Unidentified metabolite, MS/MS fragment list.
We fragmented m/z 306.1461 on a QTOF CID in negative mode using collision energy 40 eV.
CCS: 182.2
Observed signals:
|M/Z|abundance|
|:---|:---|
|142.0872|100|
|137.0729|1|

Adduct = [M-H]-
Formula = C15H21N3O4
Groups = carboxylic acid, amide
Smiles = O=C(CCc1nc(C2CC2)no1)NC1(C(=O)O)CCCCC1
